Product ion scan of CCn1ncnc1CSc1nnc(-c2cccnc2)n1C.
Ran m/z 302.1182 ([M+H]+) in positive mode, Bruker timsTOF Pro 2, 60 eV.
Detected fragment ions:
m/z 70.041   18 C2H4N3+, 78.035   25 C5H4N+, 82.041   43 C3H4N3+, 93.046   13 C5H5N2+, 105.045   14, 110.072   14 C5H8N3+, 114.013   100 C3H4N3S+, 119.061   11, 120.057   23, 134.072   8, 142.044   9 C5H8N3S+, 161.083   46 C8H9N4+.
CCS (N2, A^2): 170.7
